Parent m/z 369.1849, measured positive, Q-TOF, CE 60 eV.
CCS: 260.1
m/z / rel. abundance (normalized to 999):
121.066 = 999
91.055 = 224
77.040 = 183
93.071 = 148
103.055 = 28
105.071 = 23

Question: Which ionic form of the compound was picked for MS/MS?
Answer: [M+H]+
Question: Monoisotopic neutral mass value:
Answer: 368.1770
Question: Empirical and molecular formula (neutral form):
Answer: C18H28N2O4S
Question: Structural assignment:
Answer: Cc1ccc(CNC(=O)NC2CCC(C)S(=O)(=O)C2)c(OC(C)C)c1
